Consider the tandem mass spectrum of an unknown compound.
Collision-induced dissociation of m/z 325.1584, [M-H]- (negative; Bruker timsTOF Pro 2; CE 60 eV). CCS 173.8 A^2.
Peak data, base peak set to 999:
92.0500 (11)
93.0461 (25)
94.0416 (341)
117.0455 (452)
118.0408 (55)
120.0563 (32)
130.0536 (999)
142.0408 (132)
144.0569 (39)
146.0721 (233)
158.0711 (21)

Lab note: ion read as [M-H]-, so M = 325.1584 + 1.0073 = 326.1657 Da.
Elemental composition C17H19FN6 (+0.5 ppm, RDBE 11), picked from 39 formulas within 10 ppm.
Top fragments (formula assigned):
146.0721 C8H8N3-, loss of C9H10FN3
144.0569 C8H6N3-, loss of C9H12FN3
120.0563 C6H6N3-, loss of C11H12FN3
118.0408 C6H4N3-, loss of C11H14FN3
117.0455 C7H5N2-, loss of C10H13FN4
94.0416 C4H4N3-, loss of C13H14FN3
The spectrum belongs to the C17H19FN6 compound FC1CC(CNCc2cccc3cn[nH]c23)N(c2cccnn2)C1.
